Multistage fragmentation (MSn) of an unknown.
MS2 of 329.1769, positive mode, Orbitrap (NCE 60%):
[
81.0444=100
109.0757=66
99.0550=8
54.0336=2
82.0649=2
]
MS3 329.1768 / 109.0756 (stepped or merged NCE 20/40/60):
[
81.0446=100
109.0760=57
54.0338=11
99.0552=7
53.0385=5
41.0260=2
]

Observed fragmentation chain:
C18H22FN4O+, minus C12H13FN2O gives C6H9N2+
Ionization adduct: [M+H]+
Best-fit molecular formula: C18H21FN4O
Annotated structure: CCn1nccc1CN1CCC(c2noc3cc(F)ccc23)CC1
